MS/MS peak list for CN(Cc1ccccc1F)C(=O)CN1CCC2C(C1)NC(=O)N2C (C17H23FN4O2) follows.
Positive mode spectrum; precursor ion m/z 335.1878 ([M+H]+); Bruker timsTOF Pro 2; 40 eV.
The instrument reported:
strong (>30%): 168.1135 [C8H14N3O+] 70.0657 [C4H8N+]
medium (5-30%): 125.0713 [C6H9N2O+] 111.0558 [C5H7N2O+] 109.0450 [C7H6F+] 94.0657
weak (<5%): 140.0850 [C8H11FN+] 139.0871 [C7H11N2O+] 84.0817 [C5H10N+] 83.0612 [C4H7N2+] 82.0658 [C5H8N+]
CCS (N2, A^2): 181.3
